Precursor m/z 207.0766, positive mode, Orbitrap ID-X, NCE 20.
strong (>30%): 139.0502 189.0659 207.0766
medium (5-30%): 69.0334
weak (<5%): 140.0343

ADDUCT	[M+H]+
NEUTRAL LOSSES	H2O (water) to 189.0659
FORMULA	C10H10N2O3
SMILES	O=C(O)c1ccnc(NC(=O)C2CC2)c1
